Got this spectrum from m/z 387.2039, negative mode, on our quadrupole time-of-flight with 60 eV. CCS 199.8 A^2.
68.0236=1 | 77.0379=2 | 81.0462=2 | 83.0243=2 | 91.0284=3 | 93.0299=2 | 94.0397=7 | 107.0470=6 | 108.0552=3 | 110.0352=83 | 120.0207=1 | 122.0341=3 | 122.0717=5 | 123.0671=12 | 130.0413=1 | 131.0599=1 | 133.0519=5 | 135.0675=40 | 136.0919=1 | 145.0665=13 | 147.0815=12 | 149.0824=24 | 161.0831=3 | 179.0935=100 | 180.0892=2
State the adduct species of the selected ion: [M+HCOO]-. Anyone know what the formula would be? C19H26N4O2. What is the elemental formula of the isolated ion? C20H27N4O4-. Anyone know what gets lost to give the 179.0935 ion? C12H16O3. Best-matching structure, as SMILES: CC(CO)(CNc1cc(N2CCOCC2)ncn1)Cc1ccccc1. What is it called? 2-benzyl-2-methyl-3-{[6-(morpholin-4-yl)pyrimidin-4-yl]amino}propan-1-ol.
